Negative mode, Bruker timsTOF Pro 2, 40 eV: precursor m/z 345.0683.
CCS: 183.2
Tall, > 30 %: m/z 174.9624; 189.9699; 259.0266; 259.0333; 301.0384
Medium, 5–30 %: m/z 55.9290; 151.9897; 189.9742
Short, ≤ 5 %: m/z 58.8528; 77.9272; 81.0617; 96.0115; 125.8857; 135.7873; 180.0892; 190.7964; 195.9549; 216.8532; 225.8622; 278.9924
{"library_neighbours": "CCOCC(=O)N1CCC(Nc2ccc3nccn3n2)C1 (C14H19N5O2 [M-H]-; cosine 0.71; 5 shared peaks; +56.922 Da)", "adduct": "[M-H]-", "formula": "C14H19ClN2O4S", "smiles": "O=C(O)CCCN1CCN(S(=O)(=O)c2ccc(Cl)cc2)CC1"}
